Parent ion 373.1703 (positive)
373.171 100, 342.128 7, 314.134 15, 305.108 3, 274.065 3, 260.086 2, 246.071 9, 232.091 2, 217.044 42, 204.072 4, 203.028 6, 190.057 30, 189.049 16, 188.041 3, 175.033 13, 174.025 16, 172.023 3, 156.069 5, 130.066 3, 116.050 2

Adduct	[M+H]+
Formula	C19H24N4O2S
Groups	amide, thioether, benzene ring, imidazole
Smiles	C=C(C)CCN(CC(=O)NC)C(=O)c1cccc(-n2ccnc2SC)c1
Instrument	Bruker timsTOF Pro 2
Collision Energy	stepped 20/40/60 eV
Ccs	193.8
